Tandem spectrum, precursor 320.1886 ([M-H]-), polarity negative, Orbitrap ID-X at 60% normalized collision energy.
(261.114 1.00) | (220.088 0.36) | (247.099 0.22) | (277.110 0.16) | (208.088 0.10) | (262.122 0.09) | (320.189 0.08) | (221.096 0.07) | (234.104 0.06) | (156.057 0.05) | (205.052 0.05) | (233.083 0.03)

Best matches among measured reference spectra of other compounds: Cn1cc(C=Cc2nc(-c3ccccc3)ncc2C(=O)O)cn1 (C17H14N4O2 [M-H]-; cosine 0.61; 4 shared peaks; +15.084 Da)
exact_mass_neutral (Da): 321.1953
What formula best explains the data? C19H23N5
Main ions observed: 262.122 C16H14N4-; 261.114 C16H13N4-; 247.099 C15H11N4-; 221.096 C14H11N3-; 220.088 C14H10N3-
Predicted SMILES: CC(C)c1cc(NCCN(C)C)n2c(nc3ccccc32)c1C#N
